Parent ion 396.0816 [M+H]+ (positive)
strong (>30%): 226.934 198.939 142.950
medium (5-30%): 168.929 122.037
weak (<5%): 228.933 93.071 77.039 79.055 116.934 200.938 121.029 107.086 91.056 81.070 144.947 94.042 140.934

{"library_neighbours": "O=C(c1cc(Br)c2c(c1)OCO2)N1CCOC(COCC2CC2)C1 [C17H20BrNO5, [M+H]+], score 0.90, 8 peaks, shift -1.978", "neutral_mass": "395.0732", "formula": "C18H22BrNO4", "precursor_ion": "C18H23BrNO4+", "diagnostic_ions": "77.039 = phenyl", "smiles": "O=C(NCC1(C2CCCCO2)CCC1)c1cc2c(cc1Br)OCO2", "instrument": "Bruker timsTOF Pro 2", "collision_energy": "60 eV", "ccs": "179.4"}
